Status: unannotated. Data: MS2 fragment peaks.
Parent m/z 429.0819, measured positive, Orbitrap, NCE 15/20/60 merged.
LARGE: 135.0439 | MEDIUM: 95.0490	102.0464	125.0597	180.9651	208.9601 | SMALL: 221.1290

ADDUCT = [M+H]+
NEUTRAL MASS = 428.0736
FRAGMENTS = 180.9651 C8H6Br+, 135.0439 C8H7O2+, 95.0490 C6H7O+
DIAGNOSTIC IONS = 135.0439 = methylenedioxybenzyl or methoxybenzoyl
FORMULA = C21H21BrN2O3
RDBE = 12
SMILES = COc1ccc(C(=O)N2CCN(C(=O)C=Cc3ccc(Br)cc3)CC2)cc1
